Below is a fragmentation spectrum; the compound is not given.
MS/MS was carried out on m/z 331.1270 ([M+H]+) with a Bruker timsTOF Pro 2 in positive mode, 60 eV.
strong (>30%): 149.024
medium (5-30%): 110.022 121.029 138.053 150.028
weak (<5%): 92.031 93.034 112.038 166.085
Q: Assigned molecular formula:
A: C15H17F3N2O3
Q: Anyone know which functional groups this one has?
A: amide, tertiary amine, benzene ring, piperidine, trifluoromethyl
Q: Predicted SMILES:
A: FC(F)(F)CN1CCC(NC(=O)c2cccc3c2OCO3)CC1
